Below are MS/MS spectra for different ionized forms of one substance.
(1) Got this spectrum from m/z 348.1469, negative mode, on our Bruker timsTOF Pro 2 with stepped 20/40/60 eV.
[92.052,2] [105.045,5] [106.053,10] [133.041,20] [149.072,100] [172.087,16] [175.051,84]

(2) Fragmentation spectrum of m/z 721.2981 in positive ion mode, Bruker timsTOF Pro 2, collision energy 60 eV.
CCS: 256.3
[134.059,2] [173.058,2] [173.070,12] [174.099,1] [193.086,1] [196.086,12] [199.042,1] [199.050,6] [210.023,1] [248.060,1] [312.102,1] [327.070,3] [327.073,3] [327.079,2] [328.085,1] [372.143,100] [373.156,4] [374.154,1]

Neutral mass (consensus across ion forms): 349.1542 from 348.1469 as [M-H]-; 349.1544 from 721.2981 as [2M+Na]+
- Which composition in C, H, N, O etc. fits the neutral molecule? C19H19N5O2
- Fragment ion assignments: from the [2M+Na]+ precursor, 372.143 C19H19N5NaO2+
- Resolved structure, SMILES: O=C(C)Nc1ccc(NC(=O)Nc2nn(-c3ccccc3)cc2C)cc1
